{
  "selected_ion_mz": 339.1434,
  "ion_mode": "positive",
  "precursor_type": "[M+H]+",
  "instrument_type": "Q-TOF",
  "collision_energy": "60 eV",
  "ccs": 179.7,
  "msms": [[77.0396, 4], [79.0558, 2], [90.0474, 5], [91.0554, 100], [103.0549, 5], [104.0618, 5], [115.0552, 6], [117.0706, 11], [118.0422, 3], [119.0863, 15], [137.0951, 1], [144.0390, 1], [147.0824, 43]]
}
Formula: C16H17F3N4O
Smiles: CCCc1ccc(C(=O)N2CCn3c(nnc3C(F)(F)F)C2)cc1
